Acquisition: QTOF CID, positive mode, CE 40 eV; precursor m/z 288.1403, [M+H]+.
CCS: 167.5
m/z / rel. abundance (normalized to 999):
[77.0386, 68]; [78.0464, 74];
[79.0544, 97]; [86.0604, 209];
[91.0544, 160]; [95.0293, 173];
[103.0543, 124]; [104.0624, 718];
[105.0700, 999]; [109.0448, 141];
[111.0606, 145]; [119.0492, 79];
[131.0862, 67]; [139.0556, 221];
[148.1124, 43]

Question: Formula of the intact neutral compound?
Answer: C17H18FNO2
Question: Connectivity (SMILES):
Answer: CC(Oc1ccc(F)cc1)C(=O)NCCc1ccccc1
